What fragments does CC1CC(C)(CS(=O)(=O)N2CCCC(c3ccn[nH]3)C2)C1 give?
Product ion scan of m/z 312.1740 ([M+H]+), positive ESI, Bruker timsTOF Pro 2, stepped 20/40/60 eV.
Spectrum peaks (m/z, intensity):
- m=312.174 h=392 = C15H26N3O2S+
- m=198.070 h=379 = C8H12N3OS+
- m=180.060 h=212 = C8H10N3S+
- m=152.119 h=999 = C8H14N3+
- m=150.104 h=116 = C8H12N3+
- m=147.079 h=22
- m=146.072 h=32
- m=135.093 h=58 = C8H11N2+
- m=131.061 h=44 = C8H7N2+
- m=123.093 h=93 = C7H11N2+
- m=121.077 h=23 = C7H9N2+
- m=97.102 h=143 = C7H13+
- m=83.062 h=59 = C4H7N2+
- m=81.046 h=77 = C4H5N2+
